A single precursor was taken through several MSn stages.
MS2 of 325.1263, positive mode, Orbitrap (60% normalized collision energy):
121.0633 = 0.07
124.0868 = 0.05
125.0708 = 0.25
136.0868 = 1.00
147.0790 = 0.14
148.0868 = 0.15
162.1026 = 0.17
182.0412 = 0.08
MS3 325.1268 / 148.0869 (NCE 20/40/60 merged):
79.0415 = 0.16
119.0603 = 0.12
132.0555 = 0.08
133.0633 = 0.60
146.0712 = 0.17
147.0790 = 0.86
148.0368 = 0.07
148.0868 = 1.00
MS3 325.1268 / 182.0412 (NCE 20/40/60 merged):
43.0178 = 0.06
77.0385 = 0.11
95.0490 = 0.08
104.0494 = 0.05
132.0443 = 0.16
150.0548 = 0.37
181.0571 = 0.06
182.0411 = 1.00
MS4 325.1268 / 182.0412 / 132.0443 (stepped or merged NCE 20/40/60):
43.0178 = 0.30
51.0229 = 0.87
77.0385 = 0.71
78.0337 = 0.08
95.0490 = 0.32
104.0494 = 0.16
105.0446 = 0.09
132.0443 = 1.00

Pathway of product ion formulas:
C15H16F3N4O+, minus C7H6F3NO gives C8H10N3+
C15H16F3N4O+, minus C6H10FN3 gives C9H6F2NO+, minus CF2 gives C8H6NO+
State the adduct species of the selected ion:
[M+H]+
Formula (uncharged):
C15H15F3N4O
Write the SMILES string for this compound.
CCc1cnc(N2CC(Oc3ccnc(C(F)(F)F)c3)C2)nc1
Which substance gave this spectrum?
5-ethyl-2-(3-{[2-(trifluoromethyl)pyridin-4-yl]oxy}azetidin-1-yl)pyrimidine
